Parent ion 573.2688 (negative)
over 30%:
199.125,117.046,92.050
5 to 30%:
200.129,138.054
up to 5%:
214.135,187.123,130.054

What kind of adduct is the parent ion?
[2M-H]-
What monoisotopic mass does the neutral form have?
287.1382
Provide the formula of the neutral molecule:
C14H17N5O2
Main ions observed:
92.050 C6H6N-
Q: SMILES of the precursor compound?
O=C(O)C1(NCc2nnnn2-c2ccccc2)CCCC1
Any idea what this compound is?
1-{[(1-phenyl-1H-1,2,3,4-tetrazol-5-yl)methyl]amino}cyclopentane-1-carboxylic acid
Instrument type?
Bruker timsTOF Pro 2
Energy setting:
60 eV
Collision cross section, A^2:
231.2
